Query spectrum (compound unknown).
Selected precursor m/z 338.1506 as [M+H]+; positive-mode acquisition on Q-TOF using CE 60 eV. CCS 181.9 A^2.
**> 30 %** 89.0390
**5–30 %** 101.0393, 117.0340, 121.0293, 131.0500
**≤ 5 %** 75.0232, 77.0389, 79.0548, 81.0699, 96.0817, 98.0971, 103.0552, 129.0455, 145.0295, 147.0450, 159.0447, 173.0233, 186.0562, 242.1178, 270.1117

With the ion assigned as [M+H]+, the free molecule has mass 338.1506 - 1.0073 = 337.1433.
Filtering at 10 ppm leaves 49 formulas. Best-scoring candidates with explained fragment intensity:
C12H19N9OS 0.0 ppm, 99%
C16H20FN3O4 -1.4 ppm, 99%
C19H19N3O3 +2.0 ppm, 100%
C17H24NO4P -2.9 ppm, 99%
Fragment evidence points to C19H19N3O3; deviation +2.0 ppm, 12 rings plus double bonds.
Fragment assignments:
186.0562 C11H8NO2+, loss of C8H12N2O
145.0295 C9H5O2+, loss of C10H15N3O
131.0500 C9H7O+, loss of C10H13N3O2
117.0340 C8H5O+, loss of C11H15N3O2
101.0393 C8H5+, loss of C11H15N3O3
The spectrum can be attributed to 2-{2-[(1H-pyrazol-1-yl)methyl]piperidine-1-carbonyl}-4H-chromen-4-one, C19H19N3O3, O=C(c1cc(=O)c2ccccc2o1)N1CCCCC1Cn1cccn1.
